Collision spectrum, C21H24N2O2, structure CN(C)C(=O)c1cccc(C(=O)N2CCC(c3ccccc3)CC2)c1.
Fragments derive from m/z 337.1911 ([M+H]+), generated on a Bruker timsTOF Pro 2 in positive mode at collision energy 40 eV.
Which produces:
[337.192:5]
[292.134:9]
[181.065:3]
[176.071:100]
[148.076:25]
[145.102:4]
[133.029:58]
[120.081:7]
[117.070:4]
[105.034:5]
[103.019:2]
[91.055:7]
[72.045:4]
CCS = 192.2
